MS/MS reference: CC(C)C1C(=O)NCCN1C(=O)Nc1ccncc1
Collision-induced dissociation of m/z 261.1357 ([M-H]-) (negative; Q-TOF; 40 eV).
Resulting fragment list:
85.0656 : 4 <C5H9O->
93.0466 : 65 <C5H5N2->
97.0542 : 2
109.0777 : 5 <C6H9N2->
110.0608 : 2 <C6H8NO->
111.0926 : 13 <C6H11N2->
112.0761 : 100 <C6H10NO->
119.0245 : 32 <C6H3N2O->
121.0411 : 2 <C6H5N2O->
139.0871 : 31 <C7H11N2O->
141.1032 : 58 <C7H13N2O->
167.0828 : 7 <C8H11N2O2->
202.0623 : 78 <C10H8N3O2->
217.0835 : 5 <C11H11N3O2->
CCS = 162.8
